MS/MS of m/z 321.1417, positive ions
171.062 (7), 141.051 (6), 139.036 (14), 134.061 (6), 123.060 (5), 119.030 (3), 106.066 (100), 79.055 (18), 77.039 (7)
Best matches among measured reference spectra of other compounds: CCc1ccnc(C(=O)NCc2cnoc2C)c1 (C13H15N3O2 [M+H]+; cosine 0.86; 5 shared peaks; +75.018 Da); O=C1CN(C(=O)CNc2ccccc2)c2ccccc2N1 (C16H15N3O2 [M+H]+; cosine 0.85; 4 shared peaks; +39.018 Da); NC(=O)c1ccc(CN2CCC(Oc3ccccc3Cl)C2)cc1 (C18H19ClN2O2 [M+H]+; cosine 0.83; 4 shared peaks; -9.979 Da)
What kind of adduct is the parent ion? [M+H]+
Which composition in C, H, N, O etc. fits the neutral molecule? C17H18F2N2O2
Which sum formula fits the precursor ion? C17H19F2N2O2+
Determine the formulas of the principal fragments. 171.062 C9H9F2O+; 141.051 C8H7F2+; 139.036 C8H5F2+
Inferred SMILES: C1(c2cc[nH]c2C(=O)NC(COC)c2ccc(F)c(F)c2)CC1
What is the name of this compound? 3-cyclopropyl-N-[1-(3,4-difluorophenyl)-2-methoxyethyl]-1H-pyrrole-2-carboxamide
Instrument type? Bruker timsTOF Pro 2
CE: 40 eV
Collision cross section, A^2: 171.0
